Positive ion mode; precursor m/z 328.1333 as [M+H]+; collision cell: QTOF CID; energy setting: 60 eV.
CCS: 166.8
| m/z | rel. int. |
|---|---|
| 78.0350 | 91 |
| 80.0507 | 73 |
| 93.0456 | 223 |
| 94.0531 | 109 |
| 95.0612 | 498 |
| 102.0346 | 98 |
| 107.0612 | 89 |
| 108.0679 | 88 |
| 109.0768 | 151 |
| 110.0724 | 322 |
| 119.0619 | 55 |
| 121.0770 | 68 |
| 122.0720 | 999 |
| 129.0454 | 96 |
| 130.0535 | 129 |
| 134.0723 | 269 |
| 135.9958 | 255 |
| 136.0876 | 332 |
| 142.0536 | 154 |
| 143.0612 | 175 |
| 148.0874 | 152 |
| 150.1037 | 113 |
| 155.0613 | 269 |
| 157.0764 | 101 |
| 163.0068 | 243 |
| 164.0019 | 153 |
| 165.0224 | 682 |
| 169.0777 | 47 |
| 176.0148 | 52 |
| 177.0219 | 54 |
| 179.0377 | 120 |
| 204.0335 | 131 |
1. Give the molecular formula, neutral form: C17H18ClN5
2. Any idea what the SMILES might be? Cc1ccc(N2CCCN(c3ccc(C#N)c(Cl)c3)CC2)nn1
